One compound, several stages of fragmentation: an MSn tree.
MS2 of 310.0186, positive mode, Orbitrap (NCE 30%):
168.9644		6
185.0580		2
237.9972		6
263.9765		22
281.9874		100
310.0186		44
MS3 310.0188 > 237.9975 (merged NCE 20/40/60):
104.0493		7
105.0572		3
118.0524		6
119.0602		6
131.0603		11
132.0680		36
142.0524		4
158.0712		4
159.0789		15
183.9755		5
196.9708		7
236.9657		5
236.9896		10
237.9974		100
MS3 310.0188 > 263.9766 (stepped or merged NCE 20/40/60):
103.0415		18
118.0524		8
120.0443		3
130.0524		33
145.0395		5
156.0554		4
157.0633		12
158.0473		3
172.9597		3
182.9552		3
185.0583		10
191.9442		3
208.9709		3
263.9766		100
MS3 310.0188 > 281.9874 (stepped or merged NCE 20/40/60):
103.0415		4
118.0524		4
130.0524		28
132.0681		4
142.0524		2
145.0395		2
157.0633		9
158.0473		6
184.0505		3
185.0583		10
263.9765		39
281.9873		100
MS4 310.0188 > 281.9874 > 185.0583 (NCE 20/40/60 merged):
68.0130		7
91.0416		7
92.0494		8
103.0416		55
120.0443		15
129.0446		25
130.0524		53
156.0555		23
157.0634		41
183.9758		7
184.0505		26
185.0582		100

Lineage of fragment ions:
C12H13BrN3O2+ -(C3H4O2)-> C9H9BrN3+
C12H13BrN3O2+ -(C2H6O)-> C10H7BrN3O+
C12H13BrN3O2+ -(C2H4)-> C10H9BrN3O2+ -(BrH2O)-> C10H7N3O+
- Anyone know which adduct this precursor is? [M+H]+
- Elemental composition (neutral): C12H12BrN3O2
- Report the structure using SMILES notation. CCOC(=O)c1cnn(-c2cccc(Br)c2)c1N
- Exam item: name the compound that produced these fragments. ethyl 5-amino-1-(3-bromophenyl)-1H-pyrazole-4-carboxylate
